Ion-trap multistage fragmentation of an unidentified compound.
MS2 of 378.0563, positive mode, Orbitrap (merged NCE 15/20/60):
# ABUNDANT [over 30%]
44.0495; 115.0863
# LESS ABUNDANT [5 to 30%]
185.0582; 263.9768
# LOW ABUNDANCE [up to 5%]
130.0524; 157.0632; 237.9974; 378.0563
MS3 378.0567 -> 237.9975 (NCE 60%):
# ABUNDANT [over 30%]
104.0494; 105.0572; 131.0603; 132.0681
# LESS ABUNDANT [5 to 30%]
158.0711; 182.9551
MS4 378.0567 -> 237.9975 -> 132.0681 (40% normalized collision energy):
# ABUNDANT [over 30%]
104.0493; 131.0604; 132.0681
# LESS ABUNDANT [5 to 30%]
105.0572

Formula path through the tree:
C15H17BrN5O2+ -(C6H8N2O2)-> C9H9BrN3+
1. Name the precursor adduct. [M+H]+
2. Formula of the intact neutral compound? C15H16BrN5O2
3. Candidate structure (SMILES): c1ccc(Br)c(-n2cc(NC(=O)NC3CCN(C)C3=O)cn2)c1
